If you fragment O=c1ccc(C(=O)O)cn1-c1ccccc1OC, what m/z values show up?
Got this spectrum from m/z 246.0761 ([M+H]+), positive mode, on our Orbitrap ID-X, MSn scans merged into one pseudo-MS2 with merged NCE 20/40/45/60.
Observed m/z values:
+++ (>30%): m/z 157.0521,185.0471,213.0421,246.0761
++ (5-30%): m/z 102.0463,128.0494,129.0572,170.0600,186.0549,187.0628,200.0705,214.0499,228.0656
+ (<5%): m/z 95.0491,130.0651,172.0757
